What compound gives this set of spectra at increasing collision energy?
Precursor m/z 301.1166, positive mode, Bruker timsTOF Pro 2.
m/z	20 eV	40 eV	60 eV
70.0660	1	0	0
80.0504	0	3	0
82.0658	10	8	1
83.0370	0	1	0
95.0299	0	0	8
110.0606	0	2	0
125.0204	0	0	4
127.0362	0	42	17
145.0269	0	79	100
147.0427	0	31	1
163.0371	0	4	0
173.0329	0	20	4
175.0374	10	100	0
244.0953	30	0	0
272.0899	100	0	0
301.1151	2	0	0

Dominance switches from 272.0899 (C13H13F3NO2+) to 145.0269 (C7H4F3+) across the collision energy range.
Note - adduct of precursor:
[M+H]+
Product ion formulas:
272.0899 C13H13F3NO2+; 244.0953 C12H13F3NO+; 175.0374 C8H6F3O+; 147.0427 C7H6F3+; 145.0269 C7H4F3+; 82.0658 C5H8N+
Suggest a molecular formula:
C14H15F3N2O2
Give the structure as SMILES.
O=C(COc1cccc(C(F)(F)F)c1)NC1C2CNCC21
